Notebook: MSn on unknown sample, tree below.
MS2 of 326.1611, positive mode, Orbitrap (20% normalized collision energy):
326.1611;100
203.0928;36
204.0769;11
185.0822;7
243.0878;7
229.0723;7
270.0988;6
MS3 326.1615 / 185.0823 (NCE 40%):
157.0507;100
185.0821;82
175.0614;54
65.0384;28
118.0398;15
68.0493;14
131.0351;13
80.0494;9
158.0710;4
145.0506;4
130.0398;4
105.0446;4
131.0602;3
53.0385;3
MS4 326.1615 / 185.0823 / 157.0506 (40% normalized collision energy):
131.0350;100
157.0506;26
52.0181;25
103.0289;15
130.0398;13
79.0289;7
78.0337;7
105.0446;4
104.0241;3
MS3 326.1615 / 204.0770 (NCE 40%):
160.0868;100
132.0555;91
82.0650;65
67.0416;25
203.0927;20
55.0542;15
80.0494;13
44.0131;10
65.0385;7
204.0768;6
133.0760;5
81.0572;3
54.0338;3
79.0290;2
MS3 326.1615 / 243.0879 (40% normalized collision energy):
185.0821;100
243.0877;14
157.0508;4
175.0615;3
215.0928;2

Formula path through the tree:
C17H20N5O2+, minus C7H11NO2 gives C10H9N4+, minus C2H4 gives C8H5N4+
Question: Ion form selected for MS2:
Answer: [M+H]+
Question: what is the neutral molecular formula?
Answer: C17H19N5O2
Question: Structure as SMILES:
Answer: CC(C)(C)c1cc(NC(=O)c2ccc3nc(C4CC4)cn3n2)on1
